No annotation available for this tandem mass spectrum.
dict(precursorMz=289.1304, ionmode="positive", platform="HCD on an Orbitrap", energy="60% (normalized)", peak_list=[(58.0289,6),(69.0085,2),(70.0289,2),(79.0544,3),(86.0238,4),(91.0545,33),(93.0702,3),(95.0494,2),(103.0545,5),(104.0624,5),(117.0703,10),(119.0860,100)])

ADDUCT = [M+H]+
FORMULA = C14H16N4O3
SMILES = Cc1cccc(C)c1CNC(=O)c1cn(CC(=O)O)nn1
